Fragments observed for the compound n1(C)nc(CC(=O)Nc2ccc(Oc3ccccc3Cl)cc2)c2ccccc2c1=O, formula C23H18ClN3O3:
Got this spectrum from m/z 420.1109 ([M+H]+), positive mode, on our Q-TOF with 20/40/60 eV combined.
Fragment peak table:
Strong, above 30% of base peak | 173.0716
Medium, 5-30% | 145.0525 145.0763 146.0605 155.0610 201.0662 220.0527 420.1112
Weak, below 5% | 116.0499 118.0653 128.0500 144.0450
